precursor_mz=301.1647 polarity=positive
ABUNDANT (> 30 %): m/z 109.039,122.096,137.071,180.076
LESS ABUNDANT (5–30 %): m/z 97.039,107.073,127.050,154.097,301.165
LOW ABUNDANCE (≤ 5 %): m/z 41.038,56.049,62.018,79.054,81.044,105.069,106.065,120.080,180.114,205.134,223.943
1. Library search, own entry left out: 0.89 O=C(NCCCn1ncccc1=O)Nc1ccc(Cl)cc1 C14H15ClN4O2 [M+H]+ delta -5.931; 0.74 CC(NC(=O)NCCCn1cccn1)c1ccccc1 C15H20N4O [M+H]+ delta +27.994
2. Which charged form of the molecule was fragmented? [M+H]+
3. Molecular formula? C16H20N4O2
4. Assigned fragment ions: 180.076 C8H10N3O2+, 154.097 C7H12N3O+, 137.071 C7H9N2O+, 122.096 C8H12N+, 109.039 C5H5N2O+, 107.073 C7H9N+, 105.069 C8H9+, 97.039 C4H5N2O+
5. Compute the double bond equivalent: 9
6. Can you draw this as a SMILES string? Cc1ccc(NC(=O)NCCCn2ncccc2=O)c(C)c1
7. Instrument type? Orbitrap ID-X
8. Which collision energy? stepped or merged NCE 15/20/60
